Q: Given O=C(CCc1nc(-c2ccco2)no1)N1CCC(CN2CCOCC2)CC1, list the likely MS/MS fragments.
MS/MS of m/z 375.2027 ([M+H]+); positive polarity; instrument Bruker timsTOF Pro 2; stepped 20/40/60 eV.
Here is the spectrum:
m/z	98.0971	100.0761	120.0452	152.1077	163.0512	168.1391	180.1029	182.1184	191.0461	267.1713	375.2037
RelativeIntensity	0.243	0.178	0.055	0.047	0.057	0.186	0.076	0.084	0.021	0.281	1.000
ion	C6H12N+	C5H10NO+	C7H6NO+	C9H14NO+	C8H7N2O2+	C10H18NO+	C10H14NO2+	C10H16NO2+	C9H7N2O3+	-	C19H27N4O4+
CCS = 181.7
